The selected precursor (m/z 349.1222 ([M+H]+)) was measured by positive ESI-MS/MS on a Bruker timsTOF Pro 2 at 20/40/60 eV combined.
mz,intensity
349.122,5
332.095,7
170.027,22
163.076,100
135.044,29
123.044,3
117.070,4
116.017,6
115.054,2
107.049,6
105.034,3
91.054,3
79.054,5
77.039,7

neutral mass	348.1144
formula	C17H20N2O4S
smiles	Cc1csc(=O)n1CCC(=O)NCc1cccc2c1OCCCO2
